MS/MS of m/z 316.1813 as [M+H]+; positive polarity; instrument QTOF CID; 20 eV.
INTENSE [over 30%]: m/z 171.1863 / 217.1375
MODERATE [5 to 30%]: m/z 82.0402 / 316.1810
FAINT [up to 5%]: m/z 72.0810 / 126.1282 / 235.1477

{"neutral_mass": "315.1729", "formula": "C13H25N5O2S", "smiles": "CN(C)CCN(C1CCCCC1)S(=O)(=O)c1cnnn1C", "name": "N-cyclohexyl-N-[2-(dimethylamino)ethyl]-1-methyl-1H-1,2,3-triazole-5-sulfonamide"}
